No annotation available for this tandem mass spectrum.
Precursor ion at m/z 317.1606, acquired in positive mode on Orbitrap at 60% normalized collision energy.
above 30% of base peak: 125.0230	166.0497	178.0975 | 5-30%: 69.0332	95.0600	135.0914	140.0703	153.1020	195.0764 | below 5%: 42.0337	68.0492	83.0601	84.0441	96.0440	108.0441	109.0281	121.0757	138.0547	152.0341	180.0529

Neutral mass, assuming [M+H]+: 317.1606 - 1.0073 = 316.1533 Da.
Neutral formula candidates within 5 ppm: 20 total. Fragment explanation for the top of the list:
C16H20N4O3 -0.7 ppm, 100%
C8H22ClFN8O2 -1.6 ppm, 74%
C11H21ClN8O +2.0 ppm, 100%
C9H20N10OS -2.9 ppm, 80%
C13H21FN4O4 -4.3 ppm, 100%
Equal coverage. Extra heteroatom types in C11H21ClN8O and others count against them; C16H20N4O3 stands (-0.7 ppm, RDBE 9).
The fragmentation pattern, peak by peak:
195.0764 C9H11N2O3+, loss of C7H10N2
178.0975 C9H12N3O+, loss of C7H9NO2
166.0497 C8H8NO3+, loss of C8H13N3
153.1020 C8H13N2O+, loss of C8H8N2O2
95.0600 C5H7N2+, loss of C11H14N2O3
Fragments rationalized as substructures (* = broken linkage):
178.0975 *C(=O)N1CC(Cn2cc(C)cn2)C1
166.0497 *C(=O)c1cn(C)c(=O)cc1OC
95.0600 *Cn1cc(C)cn1
The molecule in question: 4-methoxy-1-methyl-5-{3-[(4-methyl-1H-pyrazol-1-yl)methyl]azetidine-1-carbonyl}-1,2-dihydropyridin-2-one (C16H20N4O3), SMILES COc1cc(=O)n(C)cc1C(=O)N1CC(Cn2cc(C)cn2)C1.
